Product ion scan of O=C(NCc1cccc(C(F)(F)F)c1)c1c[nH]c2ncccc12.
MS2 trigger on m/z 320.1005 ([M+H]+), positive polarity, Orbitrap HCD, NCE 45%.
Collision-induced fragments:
m/z;Relative (%);ion
119.0604;100;C7H7N2+
145.0397;26;C8H5N2O+
147.0554;56;C8H7N2O+
156.0619;4;C8H8F2N+
159.0417;25;C8H6F3+
237.0825;6;
257.0888;8;
320.1009;47;C16H13F3N3O+
